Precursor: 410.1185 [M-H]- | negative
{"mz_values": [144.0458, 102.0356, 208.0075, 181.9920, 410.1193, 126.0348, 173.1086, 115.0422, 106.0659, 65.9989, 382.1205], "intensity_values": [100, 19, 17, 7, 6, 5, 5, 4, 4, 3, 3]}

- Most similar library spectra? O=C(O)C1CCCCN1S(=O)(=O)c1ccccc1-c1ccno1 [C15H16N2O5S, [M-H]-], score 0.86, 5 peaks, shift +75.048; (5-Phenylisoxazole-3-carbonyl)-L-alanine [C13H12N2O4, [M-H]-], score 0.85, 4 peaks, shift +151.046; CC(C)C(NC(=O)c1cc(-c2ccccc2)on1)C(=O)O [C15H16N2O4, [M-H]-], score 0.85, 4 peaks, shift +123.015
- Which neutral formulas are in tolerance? C11H25ClF3N7S2 (+1.0 ppm), C21H21N3O4S (+1.2 ppm), C27H16F3N (+5.6 ppm); 177 CHNOPSFCl formulas within 10 ppm
- Which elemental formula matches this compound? C21H21N3O4S
- Composition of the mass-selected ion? C21H20N3O4S-
- Top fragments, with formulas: 208.0075 C9H6NO3S-, 173.1086 C11H13N2-, 144.0458 C9H6NO-, 126.0348 C9H4N-, 102.0356 C7H4N-
- Substructures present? lactam; sulfonamide; benzene ring
- Proposed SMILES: Cc1ccc(N2CCCC(NS(=O)(=O)c3ccccc3-c3ccno3)C2=O)cc1
- MS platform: Bruker timsTOF Pro 2
- Energy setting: 40 eV
- Collision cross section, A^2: 193.3
